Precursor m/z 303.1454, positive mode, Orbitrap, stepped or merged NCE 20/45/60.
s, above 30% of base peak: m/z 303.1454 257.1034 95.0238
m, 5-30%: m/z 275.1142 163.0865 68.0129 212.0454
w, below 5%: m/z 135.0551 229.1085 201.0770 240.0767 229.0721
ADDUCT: [M+H]+
NEUTRAL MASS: 302.1379
FORMULA: C15H18N4O3
PRECURSOR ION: C15H19N4O3+
FRAGMENTS: 275.1142 C13H15N4O3+, 257.1034 C13H13N4O2+, 212.0454 C11H6N3O2+
RDBE: 9
SMILES: CCOC(=O)c1cnc(Nc2ccc(OCC)cc2)nc1N
